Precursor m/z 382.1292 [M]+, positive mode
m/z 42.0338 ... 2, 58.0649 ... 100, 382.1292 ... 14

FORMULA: C21H20NO6+
FRAGMENTS: 58.0649 C3H8N+
CLASS: Alkaloids and derivatives > Phthalide isoquinolines
GROUPS: lactone, quaternary ammonium, benzene ring
NAME: l-Bicuculline (methobromide)
SMILES: C[N+]1(C)CCc2cc3c(cc2C1C1OC(=O)c2c1ccc1c2OCO1)OCO3
INSTRUMENT: Orbitrap ID-X, MSn scans merged into one pseudo-MS2
COLLISION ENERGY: NCE 20/30/40/60 merged
